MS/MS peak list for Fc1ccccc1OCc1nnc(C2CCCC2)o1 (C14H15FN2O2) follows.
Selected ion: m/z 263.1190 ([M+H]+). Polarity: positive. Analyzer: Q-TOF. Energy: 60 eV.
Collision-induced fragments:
mz,intensity,formula
69.070,100,C5H9+
77.039,31,C6H5+
79.054,60,C6H7+
81.044,96,C4H5N2+
81.070,33,C6H9+
95.029,26,C6H4F+
110.084,40,C6H10N2+
111.055,30,C5H7N2O+
CCS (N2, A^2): 160.8
